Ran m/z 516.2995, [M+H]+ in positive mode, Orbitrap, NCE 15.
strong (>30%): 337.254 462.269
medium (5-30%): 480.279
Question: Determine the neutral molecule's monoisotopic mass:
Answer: 515.2917
Question: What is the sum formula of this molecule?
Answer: C26H45NO7S
Question: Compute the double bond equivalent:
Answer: 5
Question: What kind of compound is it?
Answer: Lipids and lipid-like molecules / Steroids and steroid derivatives
Question: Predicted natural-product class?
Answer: Terpenoids; Steroids; Cholane steroids
Question: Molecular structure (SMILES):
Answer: CC(CCC(=O)NCCS(=O)(=O)O)C1CCC2C3C(O)CC4CC(O)CCC4(C)C3CC(O)C12C
